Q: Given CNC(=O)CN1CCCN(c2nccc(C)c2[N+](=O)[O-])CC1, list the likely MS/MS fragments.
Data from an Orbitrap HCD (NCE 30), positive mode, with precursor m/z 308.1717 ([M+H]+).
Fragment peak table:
194.0925 100 C9H12N3O2+
249.1348 68 C12H17N4O2+
180.0770 49 C8H10N3O2+
129.1023 47 C6H13N2O+
206.0927 29 C10H12N3O2+
58.0651 24 C3H8N+
148.0869 22 C8H10N3+
308.1722 22 C14H22N5O3+
203.1294 16 C11H15N4+
176.0821 13 C9H10N3O+
148.0997 11 C9H12N2+
127.0866 10 C6H11N2O+
177.0898 10
204.1498 7 C12H18N3+
109.0761 7 C6H9N2+
190.1341 7 C11H16N3+
